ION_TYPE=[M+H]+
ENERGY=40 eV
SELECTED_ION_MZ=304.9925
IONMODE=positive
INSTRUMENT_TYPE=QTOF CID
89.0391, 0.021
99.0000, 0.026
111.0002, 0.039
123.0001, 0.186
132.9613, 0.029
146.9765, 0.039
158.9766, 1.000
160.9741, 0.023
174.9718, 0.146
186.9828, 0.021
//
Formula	C11H10Cl2N2O2S
Groups	benzene ring; imidazole; aryl chloride
Smiles	Cc1c(Cl)ccc(S(=O)(=O)n2ccnc2C)c1Cl
